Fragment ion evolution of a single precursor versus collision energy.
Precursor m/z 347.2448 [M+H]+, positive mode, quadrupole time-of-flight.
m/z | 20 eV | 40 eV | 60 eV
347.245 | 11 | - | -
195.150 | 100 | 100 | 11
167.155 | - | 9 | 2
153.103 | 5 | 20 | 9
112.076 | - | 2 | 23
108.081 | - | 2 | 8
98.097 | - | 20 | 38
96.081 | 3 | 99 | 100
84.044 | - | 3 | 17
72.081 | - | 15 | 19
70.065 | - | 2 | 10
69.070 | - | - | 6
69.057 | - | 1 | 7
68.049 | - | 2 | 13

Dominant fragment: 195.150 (C11H19N2O+) at low energy, 96.081 (C6H10N+) at high energy.
{"formula": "C19H30N4O2", "smiles": "CC(C)N1CCC(N2CCC(Oc3ccnc(CN(C)C)c3)C2)C1=O", "name": "3-({2-[(dimethylamino)methyl]pyridin-4-yl}oxy)-1'-(propan-2-yl)-[1,3'-bipyrrolidin]-2'-one"}
